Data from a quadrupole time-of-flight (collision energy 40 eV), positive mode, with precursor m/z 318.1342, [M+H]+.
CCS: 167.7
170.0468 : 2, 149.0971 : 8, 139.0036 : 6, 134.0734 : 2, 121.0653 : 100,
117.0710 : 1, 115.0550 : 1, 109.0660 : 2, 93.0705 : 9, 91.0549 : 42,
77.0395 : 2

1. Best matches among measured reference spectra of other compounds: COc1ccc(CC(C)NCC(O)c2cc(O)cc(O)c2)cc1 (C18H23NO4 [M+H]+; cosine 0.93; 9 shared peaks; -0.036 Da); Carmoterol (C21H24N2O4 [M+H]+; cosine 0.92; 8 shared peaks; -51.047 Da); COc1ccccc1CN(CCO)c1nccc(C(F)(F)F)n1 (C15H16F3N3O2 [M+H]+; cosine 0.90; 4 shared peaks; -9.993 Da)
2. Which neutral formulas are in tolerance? C10H25ClN3O4P (-0.6 ppm), C17H19NO5 (+1.9 ppm), C9H23N3O7S (+3.9 ppm), C8H24N5O4PS (-5.5 ppm); 43 CHNOPSFCl formulas within 10 ppm
3. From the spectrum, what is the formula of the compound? C17H19NO5
4. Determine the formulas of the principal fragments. 149.0971 C10H13O+; 139.0036 C6H3O4+; 121.0653 C8H9O+; 93.0705 C7H9+; 91.0549 C7H7+
5. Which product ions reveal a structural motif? 91.0549 = benzyl/tropylium; 77.0395 = phenyl
6. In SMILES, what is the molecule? C(=O)(O)c1coc(C(=O)N(C)C(C)Cc2ccccc2OC)c1
